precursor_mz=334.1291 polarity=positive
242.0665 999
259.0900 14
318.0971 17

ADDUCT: [M+H]+
FORMULA: C17H23NO2SSi
PRECURSOR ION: C17H24NO2SSi+
FRAGMENTS: 242.0665 C10H16NO2SSi+
NEUTRAL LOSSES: C7H8 (toluene) to 242.0665
SMILES: Cc1ccc(S(=O)(=O)NC[Si](C)(C)Cc2ccccc2)cc1
NAME: N-((Benzyldimethylsilyl)methyl)-4-methylbenzenesulfonamide
INSTRUMENT: Orbitrap ID-X
COLLISION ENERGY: NCE 15
